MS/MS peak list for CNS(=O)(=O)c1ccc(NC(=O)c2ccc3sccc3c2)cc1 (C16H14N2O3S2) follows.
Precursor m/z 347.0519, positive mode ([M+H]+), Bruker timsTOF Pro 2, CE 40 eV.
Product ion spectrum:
121.0766   7
132.0812   3
133.0112   31
135.0266   7
144.0808   9
158.0965   3
160.1126   25
161.0059   100
CCS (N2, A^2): 187.5
